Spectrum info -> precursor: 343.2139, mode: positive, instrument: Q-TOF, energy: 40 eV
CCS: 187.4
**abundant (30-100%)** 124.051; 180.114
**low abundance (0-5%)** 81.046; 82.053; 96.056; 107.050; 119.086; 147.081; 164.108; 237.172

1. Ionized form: [M+H]+
2. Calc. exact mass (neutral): 342.2056
3. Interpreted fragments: 180.114 C9H14N3O+, 124.051 C5H6N3O+
4. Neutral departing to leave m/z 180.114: C10H13NO
5. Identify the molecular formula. C19H26N4O2
6. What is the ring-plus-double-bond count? 9
7. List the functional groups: urea, benzene ring, pyrazole
8. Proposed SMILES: CCCCn1ncc(NC(=O)N2Cc3ccccc3OCC2C)c1C
